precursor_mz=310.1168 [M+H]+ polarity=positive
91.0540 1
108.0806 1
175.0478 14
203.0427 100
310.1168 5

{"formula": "C15H14F3N3O", "precursor_ion": "C15H15F3N3O+", "rdbe": "9", "groups": "amide; benzene ring; pyridine; trifluoromethyl", "smiles": "O=C(CNc1ccc(C(F)(F)F)cn1)NCc1ccccc1", "instrument": "Orbitrap ID-X", "collision_energy": "NCE 15%"}
